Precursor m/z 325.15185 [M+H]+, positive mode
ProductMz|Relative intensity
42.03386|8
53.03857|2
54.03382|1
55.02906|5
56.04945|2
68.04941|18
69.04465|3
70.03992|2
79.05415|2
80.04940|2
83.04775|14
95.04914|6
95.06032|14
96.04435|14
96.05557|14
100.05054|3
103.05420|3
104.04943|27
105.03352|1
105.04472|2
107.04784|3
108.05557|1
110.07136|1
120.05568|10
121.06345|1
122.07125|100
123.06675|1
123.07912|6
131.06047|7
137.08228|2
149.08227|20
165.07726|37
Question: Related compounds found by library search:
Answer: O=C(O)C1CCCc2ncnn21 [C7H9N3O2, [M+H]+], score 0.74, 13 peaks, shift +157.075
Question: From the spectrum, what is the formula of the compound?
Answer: C15H16N8O
Question: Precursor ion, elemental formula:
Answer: C15H17N8O+
Question: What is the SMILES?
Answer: O=C(Cn1nnc(-c2ccccc2)n1)NC1CCc2ncnn2C1
Question: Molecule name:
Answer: 2-(5-phenyl-2H-1,2,3,4-tetrazol-2-yl)-N-{5H,6H,7H,8H-[1,2,4]triazolo[1,5-a]pyridin-6-yl}acetamide
Question: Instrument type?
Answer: Orbitrap ID-X
Question: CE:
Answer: 60% (normalized)
